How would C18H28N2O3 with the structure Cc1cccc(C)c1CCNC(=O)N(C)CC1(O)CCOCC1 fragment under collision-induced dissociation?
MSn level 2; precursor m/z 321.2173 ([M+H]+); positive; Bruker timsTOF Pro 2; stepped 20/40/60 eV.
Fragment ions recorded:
Product m/z | abundance | ion
67.055 | 8.6 | C5H7+
77.039 | 5.9 | C6H5+
79.054 | 8.8 | C6H7+
82.065 | 8.3 | C5H8N+
91.054 | 5.0 | C7H7+
94.066 | 4.9 | C6H8N+
97.065 | 45.2 | C6H9O+
98.097 | 5.5 | C6H12N+
105.070 | 9.7 | C8H9+
110.097 | 17.2 | C7H12N+
128.107 | 96.4 | C7H14NO+
131.086 | 7.8 | C10H11+
133.102 | 27.5 | C10H13+
146.118 | 19.2 | C7H16NO2+
303.207 | 100.0 | C18H27N2O2+
321.217 | 7.3 | C18H29N2O3+
